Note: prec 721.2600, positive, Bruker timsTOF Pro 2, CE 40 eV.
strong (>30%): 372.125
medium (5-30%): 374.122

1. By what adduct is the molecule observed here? [2M+Na]+
2. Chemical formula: C18H23NO4S
3. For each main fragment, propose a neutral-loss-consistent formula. 372.125 C18H23NNaO4S+
4. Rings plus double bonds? 8
